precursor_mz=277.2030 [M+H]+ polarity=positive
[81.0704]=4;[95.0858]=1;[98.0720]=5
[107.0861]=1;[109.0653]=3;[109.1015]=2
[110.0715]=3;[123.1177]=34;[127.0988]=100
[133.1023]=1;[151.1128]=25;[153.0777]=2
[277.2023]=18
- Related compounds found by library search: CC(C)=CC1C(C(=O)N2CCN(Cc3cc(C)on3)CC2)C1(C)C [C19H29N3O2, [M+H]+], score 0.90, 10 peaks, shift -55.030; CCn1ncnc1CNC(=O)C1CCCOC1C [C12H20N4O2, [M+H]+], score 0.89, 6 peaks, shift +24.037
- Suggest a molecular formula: C15H24N4O
- Fragment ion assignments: 151.1128 C10H15O+; 127.0988 C5H11N4+; 123.1177 C9H15+; 98.0720 C4H8N3+; 81.0704 C6H9+
- SMILES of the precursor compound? CCn1cnnc1CNC(=O)C1C(C=C(C)C)C1(C)C
- Which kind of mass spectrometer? Bruker timsTOF Pro 2
- Which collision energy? 20 eV
- Collision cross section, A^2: 176.9
